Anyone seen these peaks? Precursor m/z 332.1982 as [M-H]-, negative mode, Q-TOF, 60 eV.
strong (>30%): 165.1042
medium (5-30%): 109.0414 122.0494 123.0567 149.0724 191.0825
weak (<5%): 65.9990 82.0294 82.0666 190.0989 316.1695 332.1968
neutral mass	333.2052
formula	C18H27N3O3
rdbe	7
groups	amide; pyrimidine
smiles	Cc1nc(C(C)(C)C)[nH]c(=O)c1C(=O)NC1CCCC2OCCC12
